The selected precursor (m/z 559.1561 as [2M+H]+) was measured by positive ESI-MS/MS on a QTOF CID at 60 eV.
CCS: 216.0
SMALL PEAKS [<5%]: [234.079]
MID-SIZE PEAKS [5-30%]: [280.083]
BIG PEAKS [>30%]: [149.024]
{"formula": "C13H13NO6", "precursor_ion": "C26H27N2O12+", "groups": "carboxylic acid; amide; benzene ring; morpholine", "smiles": "O=C(O)C1CN(C(=O)c2cccc3c2OCO3)CCO1"}
